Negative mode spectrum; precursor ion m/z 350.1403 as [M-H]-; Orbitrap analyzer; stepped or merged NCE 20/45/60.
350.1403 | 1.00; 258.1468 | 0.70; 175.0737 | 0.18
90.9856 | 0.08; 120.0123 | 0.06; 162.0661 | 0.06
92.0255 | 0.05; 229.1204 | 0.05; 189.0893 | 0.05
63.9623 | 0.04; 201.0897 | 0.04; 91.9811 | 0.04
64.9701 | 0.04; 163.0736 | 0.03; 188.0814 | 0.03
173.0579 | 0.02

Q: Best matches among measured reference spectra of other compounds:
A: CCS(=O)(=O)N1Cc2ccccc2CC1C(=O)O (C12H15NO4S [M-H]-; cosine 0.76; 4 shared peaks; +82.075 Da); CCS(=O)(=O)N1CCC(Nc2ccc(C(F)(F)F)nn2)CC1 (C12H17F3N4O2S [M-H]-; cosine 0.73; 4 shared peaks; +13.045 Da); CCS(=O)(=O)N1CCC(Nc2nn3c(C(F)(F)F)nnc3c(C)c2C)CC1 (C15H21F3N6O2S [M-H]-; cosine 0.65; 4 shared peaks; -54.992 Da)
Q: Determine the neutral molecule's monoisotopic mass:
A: 351.1477
Q: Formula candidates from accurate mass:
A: C14H21N7O2S (-0.5 ppm), C12H23FN5O4P (+1.2 ppm), C21H21NO4 (+1.5 ppm), C11H19F2N7O4 (+2.6 ppm), C11H22FN7O3S (-3.7 ppm); 25 CHNOPSFCl formulas within 5 ppm
Q: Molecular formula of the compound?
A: C14H21N7O2S
Q: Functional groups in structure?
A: sulfonamide, piperidine, pyrazole
Q: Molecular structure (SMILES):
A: Cn1c(-c2ccn[nH]2)nnc1N1CCC(N2CCCS2(=O)=O)CC1
